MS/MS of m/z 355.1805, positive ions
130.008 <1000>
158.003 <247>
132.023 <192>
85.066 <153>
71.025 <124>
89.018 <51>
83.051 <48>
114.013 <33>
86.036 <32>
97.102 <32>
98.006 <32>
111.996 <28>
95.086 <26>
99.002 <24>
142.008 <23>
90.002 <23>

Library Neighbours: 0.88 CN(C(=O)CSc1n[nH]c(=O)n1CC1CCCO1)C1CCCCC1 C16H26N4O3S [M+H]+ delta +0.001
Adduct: [M+H]+
Formula: C16H26N4O3S
Smiles: O=C(CSc1n[nH]c(=O)n1CC1CCCO1)NC1CCCCCC1
Instrument: Bruker timsTOF Pro 2
Collision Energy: 60 eV
Ccs: 191.6
